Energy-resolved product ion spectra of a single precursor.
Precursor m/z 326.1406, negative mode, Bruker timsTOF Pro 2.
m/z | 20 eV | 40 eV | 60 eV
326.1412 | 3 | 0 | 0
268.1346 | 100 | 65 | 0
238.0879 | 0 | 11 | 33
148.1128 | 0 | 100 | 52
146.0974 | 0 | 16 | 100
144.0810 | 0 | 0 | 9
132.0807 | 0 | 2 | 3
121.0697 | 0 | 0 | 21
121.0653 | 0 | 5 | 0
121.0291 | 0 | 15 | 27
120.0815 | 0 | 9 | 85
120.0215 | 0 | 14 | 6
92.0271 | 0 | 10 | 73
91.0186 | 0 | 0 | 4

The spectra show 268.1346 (C17H18NO2-) as the strongest signal at low energy, with 146.0974 (C10H12N-) taking its place at high energy.
Precursor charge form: [M-H]-. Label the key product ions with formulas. 268.1346 C17H18NO2-; 238.0879 C15H12NO2-; 148.1128 C10H14N-; 146.0974 C10H12N-; 121.0291 C7H5O2-; 120.0815 C8H10N-; 120.0215 C7H4O2-; 92.0271 C6H4O-. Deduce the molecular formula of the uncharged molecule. C19H21NO4. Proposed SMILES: C(C)N(C(=O)c1ccc(OCC(=O)O)cc1)c1cc(C)cc(C)c1. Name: 2-{4-[(3,5-dimethylphenyl)(ethyl)carbamoyl]phenoxy}acetic acid.
